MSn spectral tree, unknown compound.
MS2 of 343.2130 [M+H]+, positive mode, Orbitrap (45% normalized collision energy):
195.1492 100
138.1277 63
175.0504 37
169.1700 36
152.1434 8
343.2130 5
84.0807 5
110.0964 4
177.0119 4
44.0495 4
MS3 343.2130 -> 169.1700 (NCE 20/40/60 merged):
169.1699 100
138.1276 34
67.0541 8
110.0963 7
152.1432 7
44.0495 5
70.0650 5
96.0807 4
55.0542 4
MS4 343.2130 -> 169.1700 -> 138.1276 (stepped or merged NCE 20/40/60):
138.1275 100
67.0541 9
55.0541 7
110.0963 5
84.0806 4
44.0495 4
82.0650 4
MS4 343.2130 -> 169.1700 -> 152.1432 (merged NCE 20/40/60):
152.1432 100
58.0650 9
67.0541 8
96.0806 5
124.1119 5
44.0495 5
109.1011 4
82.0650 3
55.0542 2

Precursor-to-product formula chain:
C19H27N4O2+ -(C9H6N2O2)-> C10H21N2+ -(CH5N)-> C9H16N+
C19H27N4O2+ -(C9H6N2O2)-> C10H21N2+ -(H3N)-> C10H18N+
Formula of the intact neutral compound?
C19H26N4O2
Can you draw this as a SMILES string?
Cc1nc2c(NC(=O)N3CCCC4(CCN(C)CC4)C3)cccc2o1
